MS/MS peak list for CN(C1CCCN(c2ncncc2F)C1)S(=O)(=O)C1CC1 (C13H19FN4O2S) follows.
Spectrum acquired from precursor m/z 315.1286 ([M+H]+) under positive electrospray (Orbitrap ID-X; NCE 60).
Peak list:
peak_list:
  112.043: 27
  126.046: 100
  127.054: 24
  137.050: 33
  139.054: 89
  152.061: 17
  167.085: 76
  180.093: 25
